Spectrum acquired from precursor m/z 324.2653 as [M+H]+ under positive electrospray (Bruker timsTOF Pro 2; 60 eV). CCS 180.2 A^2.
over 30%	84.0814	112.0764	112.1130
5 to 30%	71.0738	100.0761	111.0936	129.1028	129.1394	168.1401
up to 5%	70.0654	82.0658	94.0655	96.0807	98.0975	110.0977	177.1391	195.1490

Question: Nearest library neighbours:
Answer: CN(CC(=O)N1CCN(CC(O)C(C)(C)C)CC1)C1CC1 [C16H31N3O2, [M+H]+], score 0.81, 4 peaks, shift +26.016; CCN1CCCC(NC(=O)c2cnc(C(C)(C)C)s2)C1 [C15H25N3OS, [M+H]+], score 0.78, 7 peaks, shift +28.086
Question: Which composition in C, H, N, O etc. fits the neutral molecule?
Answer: C18H33N3O2
Question: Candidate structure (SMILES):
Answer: CN(C)C1CCC(NC(=O)C2CCCN(C(=O)C(C)(C)C)C2)C1
Question: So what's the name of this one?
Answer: N-[3-(dimethylamino)cyclopentyl]-1-(2,2-dimethylpropanoyl)piperidine-3-carboxamide
